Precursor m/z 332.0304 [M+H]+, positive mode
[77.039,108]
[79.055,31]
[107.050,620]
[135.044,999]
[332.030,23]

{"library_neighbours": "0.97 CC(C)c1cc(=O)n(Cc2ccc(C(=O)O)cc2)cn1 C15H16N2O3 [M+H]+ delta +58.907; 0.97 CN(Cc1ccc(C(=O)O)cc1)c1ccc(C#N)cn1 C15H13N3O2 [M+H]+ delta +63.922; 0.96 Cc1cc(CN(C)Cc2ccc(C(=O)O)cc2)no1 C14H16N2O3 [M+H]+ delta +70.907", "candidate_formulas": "C14H9ClF3NO3 (+2.5 ppm), C11H14N3O3PS2 (+5.1 ppm), C17H14ClNS2 (-7.5 ppm), C15H4F3N3O3 (+8.0 ppm); 99 CHNOPSFCl formulas within 10 ppm", "formula": "C14H9ClF3NO3", "name": "4-{[3-chloro-2-oxo-5-(trifluoromethyl)-1,2-dihydropyridin-1-yl]methyl}benzoic acid", "smiles": "c1(C(=O)O)ccc(Cn2cc(C(F)(F)F)cc(Cl)c2=O)cc1", "instrument": "Bruker timsTOF Pro 2", "collision_energy": "20/40/60 eV combined"}
